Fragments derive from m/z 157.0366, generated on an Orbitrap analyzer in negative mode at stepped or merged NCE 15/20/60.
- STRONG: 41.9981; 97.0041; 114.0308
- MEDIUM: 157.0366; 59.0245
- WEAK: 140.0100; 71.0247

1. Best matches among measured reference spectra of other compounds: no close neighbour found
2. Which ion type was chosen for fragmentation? [M-H]-
3. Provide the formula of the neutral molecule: C4H6N4O3
4. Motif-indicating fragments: 41.9981 = cyanate
5. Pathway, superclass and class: Alkaloids > Pseudoalkaloids
6. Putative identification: allantoin
7. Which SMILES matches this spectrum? NC(=O)NC1NC(=O)NC1=O
8. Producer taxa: Aristolochia mollissima, Aristolochia kaempferi, Solanum lycopersicum, Rhinacanthus nasutus and others
